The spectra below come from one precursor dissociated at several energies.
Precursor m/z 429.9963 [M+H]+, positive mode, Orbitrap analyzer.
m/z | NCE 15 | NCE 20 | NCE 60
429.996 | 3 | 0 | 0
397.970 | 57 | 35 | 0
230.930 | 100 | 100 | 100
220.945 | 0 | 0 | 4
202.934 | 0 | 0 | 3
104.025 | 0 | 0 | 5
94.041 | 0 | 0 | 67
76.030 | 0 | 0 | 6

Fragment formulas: 397.970 C15H13INO2S+; 230.930 C7H4IO+. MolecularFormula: C16H16INO3S. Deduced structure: COC(=O)c1cc(C(C)C)sc1NC(=O)c1ccccc1I.
